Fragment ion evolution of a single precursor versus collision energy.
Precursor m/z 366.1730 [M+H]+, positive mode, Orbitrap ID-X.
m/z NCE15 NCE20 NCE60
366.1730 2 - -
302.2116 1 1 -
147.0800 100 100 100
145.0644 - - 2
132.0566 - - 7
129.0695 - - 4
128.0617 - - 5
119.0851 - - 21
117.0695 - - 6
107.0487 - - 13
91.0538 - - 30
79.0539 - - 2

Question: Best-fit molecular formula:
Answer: C19H27NO4S
Question: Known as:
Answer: 6-[2-(2,3-dihydro-1-benzofuran-5-yl)ethanesulfonyl]-2-ethoxy-6-azaspiro[3.4]octane
Question: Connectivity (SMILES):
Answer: C12(CCN(S(=O)(=O)CCc3ccc4c(c3)CCO4)C1)CC(OCC)C2
